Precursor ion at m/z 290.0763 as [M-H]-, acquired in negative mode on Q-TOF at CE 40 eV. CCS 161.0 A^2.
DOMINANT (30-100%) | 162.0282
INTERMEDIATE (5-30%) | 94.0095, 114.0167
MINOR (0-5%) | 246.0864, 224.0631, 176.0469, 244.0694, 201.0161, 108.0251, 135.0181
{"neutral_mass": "291.0831", "candidate_formulas": "C11H12F3N3O3 (+1.7 ppm), C14H14FN3OS (-2.0 ppm), C16H18ClNS (-4.4 ppm), C13H19ClFNOS (-8.3 ppm); 36 CHNOPSFCl formulas within 10 ppm", "formula": "C11H12F3N3O3", "fragments": "246.0864 C10H11F3N3O-; 244.0694 C10H9F3N3O-; 224.0631 C10H8F2N3O-; 176.0469 C8H6N3O2-; 162.0282 C5H3F3N3-", "smiles": "O=C(O)C1(O)CCCN(c2ccc(C(F)(F)F)nn2)C1", "name": "3-hydroxy-1-[6-(trifluoromethyl)pyridazin-3-yl]piperidine-3-carboxylic acid"}
